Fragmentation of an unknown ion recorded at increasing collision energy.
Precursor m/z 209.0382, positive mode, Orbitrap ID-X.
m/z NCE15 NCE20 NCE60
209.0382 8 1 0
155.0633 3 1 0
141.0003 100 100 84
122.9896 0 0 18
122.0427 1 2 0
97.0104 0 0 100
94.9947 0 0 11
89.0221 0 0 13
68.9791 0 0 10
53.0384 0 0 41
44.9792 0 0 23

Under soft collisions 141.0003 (C6H5O2S+) leads; under hard collisions 97.0104 (C5H5S+) leads.
Which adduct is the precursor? [M+H]+. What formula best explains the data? C9H8N2O2S. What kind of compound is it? Thiophenes / Thiophene carboxylic acids and derivatives. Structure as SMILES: O=C(O)c1cc(Cn2cccn2)cs1.
